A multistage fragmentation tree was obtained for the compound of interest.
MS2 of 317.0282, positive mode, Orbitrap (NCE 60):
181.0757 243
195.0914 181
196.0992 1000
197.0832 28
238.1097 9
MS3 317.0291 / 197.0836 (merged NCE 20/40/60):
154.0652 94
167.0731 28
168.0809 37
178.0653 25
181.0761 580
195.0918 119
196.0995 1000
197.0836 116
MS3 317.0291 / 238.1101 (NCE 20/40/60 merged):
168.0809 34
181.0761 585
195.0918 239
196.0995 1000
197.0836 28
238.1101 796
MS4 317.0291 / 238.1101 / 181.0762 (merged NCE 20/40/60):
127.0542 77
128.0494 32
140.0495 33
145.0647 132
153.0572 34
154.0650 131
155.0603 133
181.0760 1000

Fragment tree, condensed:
C15H14BrN2O+, minus Br gives C15H14N2O+
1. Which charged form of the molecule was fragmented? [M+H]+
2. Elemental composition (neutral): C15H13BrN2O
3. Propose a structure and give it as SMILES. CC(=O)Nc1ccc2c(c1)c1cc(Br)ccc1n2C
4. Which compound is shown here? N-(6-bromo-9-methyl-9H-carbazol-3-yl)acetamide
